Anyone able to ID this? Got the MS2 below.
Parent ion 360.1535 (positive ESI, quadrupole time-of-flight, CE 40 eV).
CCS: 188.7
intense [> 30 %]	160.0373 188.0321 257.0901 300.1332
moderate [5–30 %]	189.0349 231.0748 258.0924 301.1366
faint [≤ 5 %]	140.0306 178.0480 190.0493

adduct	[M+H]+
neutral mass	359.1457
precursor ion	C16H21F3N3O3+
fragments	300.1332 C16H18N3O3+, 257.0901 C12H12F3N2O+, 231.0748 C10H10F3N2O+, 188.0321 C8H5F3NO+, 160.0373 C7H5F3N+
formula	C16H20F3N3O3
rdbe	7
groups	carboxylic acid, amide, tertiary amine, pyridine, piperazine, trifluoromethyl
name	3-{4-[2-methyl-6-(trifluoromethyl)pyridine-3-carbonyl]piperazin-1-yl}butanoic acid
smiles	Cc1nc(C(F)(F)F)ccc1C(=O)N1CCN(C(C)CC(=O)O)CC1
